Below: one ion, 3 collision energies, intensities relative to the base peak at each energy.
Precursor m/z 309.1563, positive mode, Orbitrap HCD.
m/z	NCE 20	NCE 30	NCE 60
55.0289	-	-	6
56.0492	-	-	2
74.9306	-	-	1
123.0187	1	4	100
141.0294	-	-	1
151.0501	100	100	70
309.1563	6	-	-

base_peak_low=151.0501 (C7H7N2O2+); base_peak_high=123.0187 (C5H3N2O2+)
Q: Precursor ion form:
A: [M+H]+
Q: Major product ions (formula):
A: 151.0501 C7H7N2O2+, 123.0187 C5H3N2O2+
Q: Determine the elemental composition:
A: C14H20N4O4
Q: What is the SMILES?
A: CCOC(=O)N1CCN(C(=O)c2cnn3c2OCCC3)CC1
